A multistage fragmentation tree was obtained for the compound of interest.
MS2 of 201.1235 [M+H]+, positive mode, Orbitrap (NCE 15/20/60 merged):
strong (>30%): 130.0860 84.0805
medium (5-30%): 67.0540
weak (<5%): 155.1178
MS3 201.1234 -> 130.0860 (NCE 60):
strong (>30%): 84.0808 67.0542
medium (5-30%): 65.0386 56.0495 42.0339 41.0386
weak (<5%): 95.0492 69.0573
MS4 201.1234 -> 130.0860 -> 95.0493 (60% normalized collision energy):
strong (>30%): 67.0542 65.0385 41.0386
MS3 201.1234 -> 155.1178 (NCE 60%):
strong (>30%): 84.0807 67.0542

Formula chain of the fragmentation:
C9H17N2O3+ -(C3H5NO)-> C6H12NO2+ -(H5NO)-> C6H7O+
C9H17N2O3+ -(CH2O2)-> C8H15N2O+
State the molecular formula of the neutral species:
C9H16N2O3
2D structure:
CCNC(=O)NC1(C(=O)O)CCCC1
